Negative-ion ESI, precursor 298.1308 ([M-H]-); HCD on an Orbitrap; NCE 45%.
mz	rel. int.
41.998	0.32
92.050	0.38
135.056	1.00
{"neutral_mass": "299.1382", "precursor_ion": "C15H16N5O2-", "fragments": "135.056 C7H7N2O-, 92.050 C6H6N-, 41.998 CNO-", "diagnostic_ions": "41.998 = cyanate", "formula": "C15H17N5O2", "rdbe": "10", "groups": "amide; benzene ring", "smiles": "Cn1nnc2c1CC(C(=O)Nc1ccc(C(N)=O)cc1)CC2", "name": "N-(4-carbamoylphenyl)-1-methyl-4,5,6,7-tetrahydro-1H-1,2,3-benzotriazole-6-carboxamide"}
